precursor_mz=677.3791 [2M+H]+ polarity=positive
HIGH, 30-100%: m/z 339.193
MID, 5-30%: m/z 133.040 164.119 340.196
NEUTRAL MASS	338.1855
FORMULA	C18H22N6O
GROUPS	amide, nitrile
SMILES	CC1c2nnc(C3CCCC3)n2CCN1C(=O)c1cc(C#N)cn1C
INSTRUMENT	Bruker timsTOF Pro 2
COLLISION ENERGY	60 eV
CCS	250.1
